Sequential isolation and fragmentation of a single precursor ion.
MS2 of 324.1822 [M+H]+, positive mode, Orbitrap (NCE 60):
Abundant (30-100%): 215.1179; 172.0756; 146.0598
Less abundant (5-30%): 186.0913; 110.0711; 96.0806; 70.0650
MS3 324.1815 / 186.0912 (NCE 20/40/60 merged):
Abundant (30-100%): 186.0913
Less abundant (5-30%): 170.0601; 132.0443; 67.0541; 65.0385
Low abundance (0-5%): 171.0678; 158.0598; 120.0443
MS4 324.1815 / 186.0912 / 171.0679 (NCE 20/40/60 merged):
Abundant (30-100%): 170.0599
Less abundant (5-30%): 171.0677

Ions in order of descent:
C18H22N5O+, minus C6H10N4 gives C12H12NO+, minus CH3 gives C11H9NO+
{"formula": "C18H21N5O", "smiles": "c1ccc2oc(C3CCCN(Cc4nnc5n4CCC5)C3)nc2c1"}
